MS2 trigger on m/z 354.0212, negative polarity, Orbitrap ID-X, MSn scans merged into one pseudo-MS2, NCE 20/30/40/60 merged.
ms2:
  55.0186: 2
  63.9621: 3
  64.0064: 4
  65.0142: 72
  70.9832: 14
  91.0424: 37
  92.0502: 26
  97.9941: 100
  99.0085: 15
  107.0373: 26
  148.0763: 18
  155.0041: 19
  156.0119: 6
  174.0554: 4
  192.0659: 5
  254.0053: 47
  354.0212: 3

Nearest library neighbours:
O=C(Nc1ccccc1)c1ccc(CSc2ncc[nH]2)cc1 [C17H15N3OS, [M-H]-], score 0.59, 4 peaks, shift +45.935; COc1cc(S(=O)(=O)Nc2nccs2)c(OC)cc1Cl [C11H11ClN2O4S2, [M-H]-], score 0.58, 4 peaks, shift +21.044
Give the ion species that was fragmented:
[M-H]-
Predicted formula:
C13H13N3O5S2
Peak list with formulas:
254.0053 C9H8N3O2S2-; 97.9941 C3H2N2S-; 91.0424 C6H5N-
What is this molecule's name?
succinylsulfathiazole
Tentative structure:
O=C(O)CCC(=O)Nc1ccc(S(=O)(=O)Nc2nccs2)cc1
